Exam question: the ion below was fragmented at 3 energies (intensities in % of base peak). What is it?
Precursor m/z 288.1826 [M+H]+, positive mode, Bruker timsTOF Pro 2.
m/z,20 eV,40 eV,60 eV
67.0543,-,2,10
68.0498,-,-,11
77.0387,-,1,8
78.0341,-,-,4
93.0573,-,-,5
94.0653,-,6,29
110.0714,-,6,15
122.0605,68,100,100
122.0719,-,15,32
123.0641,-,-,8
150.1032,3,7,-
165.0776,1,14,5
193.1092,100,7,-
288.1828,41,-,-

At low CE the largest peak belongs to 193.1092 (C9H13N4O+); by high CE, 122.0605 (C7H8NO+) is largest.
FORMULA: C15H21N5O
SMILES: Cc1ccc(C(=O)NCc2nnc(C3CCC3)n2C)n1C
